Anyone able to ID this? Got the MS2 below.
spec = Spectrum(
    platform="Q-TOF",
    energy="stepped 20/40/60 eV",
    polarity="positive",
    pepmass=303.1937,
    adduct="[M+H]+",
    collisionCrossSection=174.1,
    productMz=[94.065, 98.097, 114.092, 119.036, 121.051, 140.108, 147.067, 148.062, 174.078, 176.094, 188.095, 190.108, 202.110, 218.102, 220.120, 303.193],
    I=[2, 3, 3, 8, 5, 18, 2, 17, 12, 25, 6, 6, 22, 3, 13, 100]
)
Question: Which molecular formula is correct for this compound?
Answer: C15H22N6O
Question: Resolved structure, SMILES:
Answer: CCn1cnc2c(NCC3CN(C4CC4)CCO3)ncnc21
